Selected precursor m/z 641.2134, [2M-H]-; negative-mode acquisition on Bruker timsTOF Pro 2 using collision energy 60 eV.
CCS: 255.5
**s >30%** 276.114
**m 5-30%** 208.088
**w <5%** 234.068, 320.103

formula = C18H15N3O3
fragments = 276.114 C17H14N3O-, 234.068 C14H8N3O-, 208.088 C13H10N3-
name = 1-{[3-(1H-1,3-benzodiazol-2-yl)phenyl]carbamoyl}cyclopropane-1-carboxylic acid
smiles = O=C(O)C1(C(=O)Nc2cccc(-c3nc4ccccc4[nH]3)c2)CC1
